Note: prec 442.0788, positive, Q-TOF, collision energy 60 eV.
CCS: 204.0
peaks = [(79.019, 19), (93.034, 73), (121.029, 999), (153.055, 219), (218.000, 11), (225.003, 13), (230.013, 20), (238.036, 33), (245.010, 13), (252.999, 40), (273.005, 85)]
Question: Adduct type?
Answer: [M+H]+
Question: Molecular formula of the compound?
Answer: C19H15ClF3N3O4
Question: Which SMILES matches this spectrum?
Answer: COC(=O)c1cc(CNC(=O)c2cnn(-c3cccc(Cl)c3)c2C(F)(F)F)oc1C
